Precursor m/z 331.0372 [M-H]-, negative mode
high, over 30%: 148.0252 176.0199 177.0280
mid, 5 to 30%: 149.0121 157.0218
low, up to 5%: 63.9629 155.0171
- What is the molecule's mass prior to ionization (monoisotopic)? 332.0442
- Which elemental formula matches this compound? C13H11F3N2O3S
- Inferred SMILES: O=c1[nH]cc(C(F)(F)F)cc1NS(=O)(=O)Cc1ccccc1
- Instrument: Bruker timsTOF Pro 2
- CE: 40 eV
- CCS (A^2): 162.2
